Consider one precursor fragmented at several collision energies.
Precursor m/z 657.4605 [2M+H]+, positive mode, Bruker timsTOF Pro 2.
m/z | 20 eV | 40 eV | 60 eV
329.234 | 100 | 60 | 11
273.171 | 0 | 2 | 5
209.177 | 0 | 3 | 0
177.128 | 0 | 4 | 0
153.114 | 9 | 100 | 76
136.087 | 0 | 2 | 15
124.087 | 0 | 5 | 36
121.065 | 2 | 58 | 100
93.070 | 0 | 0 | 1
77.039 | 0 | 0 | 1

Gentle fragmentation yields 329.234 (C19H29N4O+) as the main ion, while stronger fragmentation makes 121.065 (C8H9O+) the main ion.
{"formula": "C19H28N4O", "smiles": "CC(C)(C)Oc1ccc(C(C)NCc2nnc3n2CCCC3)cc1", "name": "{1-[4-(tert-butoxy)phenyl]ethyl}({5H,6H,7H,8H-[1,2,4]triazolo[4,3-a]pyridin-3-yl}methyl)amine"}
